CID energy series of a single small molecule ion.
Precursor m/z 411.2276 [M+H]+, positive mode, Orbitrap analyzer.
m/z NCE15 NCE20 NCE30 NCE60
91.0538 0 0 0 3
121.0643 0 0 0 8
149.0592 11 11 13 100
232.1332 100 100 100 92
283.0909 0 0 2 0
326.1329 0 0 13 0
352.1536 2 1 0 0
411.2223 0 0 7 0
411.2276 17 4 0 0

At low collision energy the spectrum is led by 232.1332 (C14H18NO2+); at high energy, 149.0592 (C9H9O2+) takes over.
1. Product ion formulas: 232.1332 C14H18NO2+; 149.0592 C9H9O2+
2. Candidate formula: C24H30N2O4
3. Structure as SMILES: COc1ccc(C(=O)N2CCCC2COc2ccc(C(=O)NC(C)C)cc2)c(C)c1
4. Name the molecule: 4-{[1-(4-METHOXY-2-METHYLBENZOYL)PYRROLIDIN-2-YL]METHOXY}-N-(PROPAN-2-YL)BENZAMIDE
